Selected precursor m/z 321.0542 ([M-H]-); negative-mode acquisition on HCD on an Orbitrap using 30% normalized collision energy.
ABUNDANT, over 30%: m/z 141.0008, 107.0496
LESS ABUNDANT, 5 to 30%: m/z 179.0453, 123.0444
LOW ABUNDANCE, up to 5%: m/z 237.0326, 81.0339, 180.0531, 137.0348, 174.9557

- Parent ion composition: C14H13N2O5S-
- List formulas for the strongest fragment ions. 179.0453 C8H7N2O3-; 141.0008 C6H5O2S-; 81.0339 C5H5O-
- Write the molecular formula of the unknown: C14H14N2O5S
- What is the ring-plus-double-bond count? 9
- Molecular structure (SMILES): O=c1oc(C)cc(O)c1C(C)=NNS(=O)(=O)c1ccccc1
